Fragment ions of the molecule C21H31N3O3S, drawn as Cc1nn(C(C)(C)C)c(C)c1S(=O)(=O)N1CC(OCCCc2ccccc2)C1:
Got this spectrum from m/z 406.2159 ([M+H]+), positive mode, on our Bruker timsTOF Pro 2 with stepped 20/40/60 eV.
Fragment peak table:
mass:91.0543, i:240 / mass:95.0602, i:29 / mass:96.0682, i:84 / mass:111.0556, i:44 / mass:117.0702, i:24 / mass:129.0705, i:22 / mass:131.0860, i:26 / mass:159.0230, i:999 / mass:161.0222, i:64 / mass:188.0496, i:45 / mass:214.0654, i:131 / mass:350.1542, i:839 / mass:352.1523, i:64 / mass:406.2161, i:74
Collision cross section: 195.2
